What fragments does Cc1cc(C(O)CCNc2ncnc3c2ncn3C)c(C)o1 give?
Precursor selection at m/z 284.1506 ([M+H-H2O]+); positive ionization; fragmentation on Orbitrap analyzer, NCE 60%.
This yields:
MZ:43.018 abundance:24 ion:C2H3O+; MZ:79.054 abundance:21 ion:C6H7+; MZ:91.054 abundance:27 ion:C7H7+; MZ:107.085 abundance:34 ion:C8H11+; MZ:133.051 abundance:23 ion:C6H5N4+; MZ:135.080 abundance:26 ion:C9H11O+; MZ:150.077 abundance:21 ion:C6H8N5+; MZ:162.077 abundance:100 ion:C7H8N5+
